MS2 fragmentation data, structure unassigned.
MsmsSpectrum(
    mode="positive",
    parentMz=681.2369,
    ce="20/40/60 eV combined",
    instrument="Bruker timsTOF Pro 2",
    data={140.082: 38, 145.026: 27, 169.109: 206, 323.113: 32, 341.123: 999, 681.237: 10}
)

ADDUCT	[2M+H]+
NEUTRAL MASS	340.1147
FRAGMENTS	169.109 C7H13N4O+
FORMULA	C15H15F3N4O2
RDBE	9
GROUPS	amide, benzene ring, piperidine, aryl fluoride
SMILES	O=C(Cc1cc(F)c(F)cc1F)N1CCCC(c2nc(=O)[nH][nH]2)C1
NAME	5-{1-[2-(2,4,5-trifluorophenyl)acetyl]piperidin-3-yl}-2,3-dihydro-1H-1,2,4-triazol-3-one
